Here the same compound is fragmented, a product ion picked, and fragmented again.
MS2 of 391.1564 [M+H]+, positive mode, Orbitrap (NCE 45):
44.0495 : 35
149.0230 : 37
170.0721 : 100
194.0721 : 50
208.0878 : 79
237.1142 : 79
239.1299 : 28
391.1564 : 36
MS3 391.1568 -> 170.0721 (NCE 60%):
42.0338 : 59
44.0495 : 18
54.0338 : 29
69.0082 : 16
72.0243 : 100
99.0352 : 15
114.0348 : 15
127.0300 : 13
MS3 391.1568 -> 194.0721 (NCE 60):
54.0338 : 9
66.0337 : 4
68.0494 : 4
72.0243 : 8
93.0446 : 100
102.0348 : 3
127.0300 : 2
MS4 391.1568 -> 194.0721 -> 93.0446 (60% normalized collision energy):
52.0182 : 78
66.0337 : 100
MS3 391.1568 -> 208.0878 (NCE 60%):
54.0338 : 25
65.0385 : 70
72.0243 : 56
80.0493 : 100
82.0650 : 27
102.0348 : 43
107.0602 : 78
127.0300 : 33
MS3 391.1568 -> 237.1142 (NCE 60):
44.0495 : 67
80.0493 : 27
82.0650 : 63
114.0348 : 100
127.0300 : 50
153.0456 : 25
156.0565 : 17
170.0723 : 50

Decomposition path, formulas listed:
C19H21F2N4O3+ -(C12H12FNO2)-> C7H9FN3O+
C19H21F2N4O3+ -(C10H12FNO2)-> C9H9FN3O+ -(C4H4FNO)-> C5H5N2+
C19H21F2N4O3+ -(C9H10FNO2)-> C10H11FN3O+
C19H21F2N4O3+ -(C8H7FO2)-> C11H14FN4O+
Which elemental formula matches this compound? C19H20F2N4O3. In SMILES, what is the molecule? Cc1nc(N2CC3CN(C(=O)COc4ccccc4F)CC3C2)[nH]c(=O)c1F.
